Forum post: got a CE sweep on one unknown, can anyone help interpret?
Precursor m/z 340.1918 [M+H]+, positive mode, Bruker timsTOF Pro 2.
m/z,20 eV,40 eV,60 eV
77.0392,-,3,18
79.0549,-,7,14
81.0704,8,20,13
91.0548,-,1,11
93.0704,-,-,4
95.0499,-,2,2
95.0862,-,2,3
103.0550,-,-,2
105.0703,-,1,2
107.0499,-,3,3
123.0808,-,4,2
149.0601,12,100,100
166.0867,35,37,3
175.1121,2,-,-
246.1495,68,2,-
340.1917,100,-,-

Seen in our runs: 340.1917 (C21H26NO3+) tops the low-energy scan, 149.0601 (C9H9O2+) tops the high-energy scan.
1. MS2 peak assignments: 246.1495 C15H20NO2+; 166.0867 C9H12NO2+; 149.0601 C9H9O2+; 91.0548 C7H7+; 81.0704 C6H9+; 79.0549 C6H7+; 77.0392 C6H5+
2. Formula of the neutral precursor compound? C21H25NO3
3. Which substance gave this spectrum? N-[(1r,4r)-4-phenoxycyclohexyl]-4,5,6,7-tetrahydro-2-benzofuran-1-carboxamide
4. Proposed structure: O=C(NC1CCC(Oc2ccccc2)CC1)c1occ2c1CCCC2
